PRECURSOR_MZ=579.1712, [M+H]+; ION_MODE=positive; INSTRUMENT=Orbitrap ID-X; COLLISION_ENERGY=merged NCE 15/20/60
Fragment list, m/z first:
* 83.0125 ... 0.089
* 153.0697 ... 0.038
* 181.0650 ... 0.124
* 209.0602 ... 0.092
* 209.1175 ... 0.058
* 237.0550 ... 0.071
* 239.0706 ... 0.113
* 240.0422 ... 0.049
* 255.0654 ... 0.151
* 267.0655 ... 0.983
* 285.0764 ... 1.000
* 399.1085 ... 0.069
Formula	C27H30O14
Smiles	COc1c(CO)c(OC2OC(COC3OCC(O)C(O)C3O)C(O)C(O)C2O)cc2c1C(=O)c1ccccc1C2=O
Name	damnacanthol-3-O-beta-primeveroside
